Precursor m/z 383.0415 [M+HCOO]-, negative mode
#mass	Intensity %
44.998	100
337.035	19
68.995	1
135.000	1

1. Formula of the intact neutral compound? C16H10ClF3N2O
2. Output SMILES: O=C(c1nc(Cc2ccc(Cl)cc2)n2ccccc12)C(F)(F)F
3. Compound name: 1-[3-(4-chlorobenzyl)imidazo[1,5-a]pyridin-1-yl]-2,2,2-trifluoroethanone
4. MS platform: Orbitrap ID-X
5. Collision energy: NCE 15/20/60 merged
